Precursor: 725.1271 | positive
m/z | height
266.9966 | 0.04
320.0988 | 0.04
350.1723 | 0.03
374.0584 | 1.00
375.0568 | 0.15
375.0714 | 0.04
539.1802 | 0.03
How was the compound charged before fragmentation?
[2M+Na]+
Neutral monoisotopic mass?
351.0689
What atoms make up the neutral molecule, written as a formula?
C15H14FN3O4S
Instrument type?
Bruker timsTOF Pro 2
CE:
40 eV
